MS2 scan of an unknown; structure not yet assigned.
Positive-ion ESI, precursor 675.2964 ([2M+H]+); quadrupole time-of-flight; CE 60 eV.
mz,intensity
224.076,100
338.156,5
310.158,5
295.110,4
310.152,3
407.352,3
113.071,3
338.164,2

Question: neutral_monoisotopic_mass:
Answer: 337.1460
Question: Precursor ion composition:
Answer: C32H47N6O6S2+
Question: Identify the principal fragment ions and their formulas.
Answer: 310.158 C15H24N3O2S+, 295.110 C14H19N2O3S+, 224.076 C11H14NO2S+
Question: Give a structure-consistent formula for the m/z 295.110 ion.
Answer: C14H19N2O3S+
Question: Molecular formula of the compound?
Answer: C16H23N3O3S
Question: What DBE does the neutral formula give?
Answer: 7
Question: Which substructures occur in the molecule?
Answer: amide; lactam; piperazine; thiophene
Question: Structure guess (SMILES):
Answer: Cc1cc(NC(=O)C(C)(C)C)sc1C(=O)N1CCNC(=O)C1C
